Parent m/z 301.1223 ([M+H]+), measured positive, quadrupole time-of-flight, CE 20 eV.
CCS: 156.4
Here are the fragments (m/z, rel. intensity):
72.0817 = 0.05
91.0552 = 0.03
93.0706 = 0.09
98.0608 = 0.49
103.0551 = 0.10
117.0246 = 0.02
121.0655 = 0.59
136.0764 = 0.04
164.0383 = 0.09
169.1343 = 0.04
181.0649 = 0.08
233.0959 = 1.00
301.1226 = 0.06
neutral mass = 300.1144
precursor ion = C13H21N2O4S+
fragments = 233.0959 C9H17N2O3S+; 164.0383 C5H10NO3S+; 121.0655 C8H9O+; 103.0551 C8H7+; 98.0608 C5H8NO+
formula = C13H20N2O4S
rdbe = 5
groups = sulfonamide, morpholine, pyrrolidine, furan
smiles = CC1CN(S(=O)(=O)N2CCCC2c2ccco2)CCO1
